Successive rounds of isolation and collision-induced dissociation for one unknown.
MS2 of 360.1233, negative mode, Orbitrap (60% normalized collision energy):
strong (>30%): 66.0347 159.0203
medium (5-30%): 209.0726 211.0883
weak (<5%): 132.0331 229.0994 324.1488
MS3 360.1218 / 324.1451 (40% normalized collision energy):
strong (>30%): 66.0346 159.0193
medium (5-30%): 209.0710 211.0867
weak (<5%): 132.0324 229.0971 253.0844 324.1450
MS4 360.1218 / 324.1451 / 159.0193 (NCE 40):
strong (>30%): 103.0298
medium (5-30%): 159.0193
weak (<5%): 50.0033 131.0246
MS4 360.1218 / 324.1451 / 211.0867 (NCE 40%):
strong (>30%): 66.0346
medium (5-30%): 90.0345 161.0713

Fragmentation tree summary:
C17H19ClN5O2-, minus ClH gives C17H18N5O2-
Q: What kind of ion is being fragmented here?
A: [M+Cl]-
Q: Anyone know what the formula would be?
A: C17H19N5O2
Q: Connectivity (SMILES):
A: CC(C)n1nnc2ccc(NC(=O)CCn3cccc3)cc2c1=O
